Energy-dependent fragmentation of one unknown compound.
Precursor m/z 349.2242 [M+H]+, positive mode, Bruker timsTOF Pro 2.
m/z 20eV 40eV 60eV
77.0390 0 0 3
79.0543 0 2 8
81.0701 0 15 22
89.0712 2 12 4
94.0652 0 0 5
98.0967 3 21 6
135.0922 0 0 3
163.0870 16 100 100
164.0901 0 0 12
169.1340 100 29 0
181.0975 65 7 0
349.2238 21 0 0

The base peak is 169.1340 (C9H17N2O+) when the collision energy is low and 163.0870 (C9H11N2O+) when it is high.
FORMULA: C18H28N4O3
SMILES: CCNC(=O)NC1CCC(OC(=O)c2nc(C)n3c2CCCC3)CC1
